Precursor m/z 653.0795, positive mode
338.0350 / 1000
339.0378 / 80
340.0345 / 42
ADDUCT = [2M+Na]+
FORMULA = C12H14ClN3O3S
INSTRUMENT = Bruker timsTOF Pro 2
COLLISION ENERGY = 20 eV
CCS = 247.6
